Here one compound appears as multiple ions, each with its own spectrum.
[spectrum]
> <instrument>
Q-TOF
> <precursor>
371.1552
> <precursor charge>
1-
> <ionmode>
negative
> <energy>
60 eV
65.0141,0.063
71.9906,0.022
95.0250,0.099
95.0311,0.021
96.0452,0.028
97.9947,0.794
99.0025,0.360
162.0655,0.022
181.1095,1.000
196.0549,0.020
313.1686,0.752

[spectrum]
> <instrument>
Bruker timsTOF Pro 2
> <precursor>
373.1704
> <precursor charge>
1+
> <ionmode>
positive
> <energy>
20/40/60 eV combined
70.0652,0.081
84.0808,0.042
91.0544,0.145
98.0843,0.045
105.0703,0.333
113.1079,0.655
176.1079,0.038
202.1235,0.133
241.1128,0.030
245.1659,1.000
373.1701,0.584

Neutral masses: 372.1625 from 371.1552 as [M-H]-; 372.1631 from 373.1704 as [M+H]+.
Formula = C19H24N4O2S
Fragments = from the [M-H]- precursor, 99.0025 C3H3N2S-; 97.9947 C3H2N2S-; 65.0141 C3HN2-
Smiles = CC(C(=O)Nc1nccs1)N1CCN(C(=O)CCc2ccccc2)CC1
Name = 2-[4-(3-phenylpropanoyl)piperazin-1-yl]-N-(1,3-thiazol-2-yl)propanamide
